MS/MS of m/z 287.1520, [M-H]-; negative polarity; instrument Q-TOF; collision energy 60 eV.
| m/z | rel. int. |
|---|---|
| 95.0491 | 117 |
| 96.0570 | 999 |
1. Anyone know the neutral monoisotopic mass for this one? 288.1586
2. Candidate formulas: C7H22ClFN8O (+1.3 ppm), C15H20N4O2 (+2.3 ppm), C9H22F2N4O4 (-5.7 ppm), C10H20F4N4O (+6.8 ppm); 15 CHNOPSFCl formulas within 10 ppm
3. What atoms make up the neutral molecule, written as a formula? C15H20N4O2
4. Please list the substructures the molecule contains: amide, benzene ring
5. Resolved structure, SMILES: CCOc1cccc(C(C)NC(=O)Cc2nc(C)n[nH]2)c1
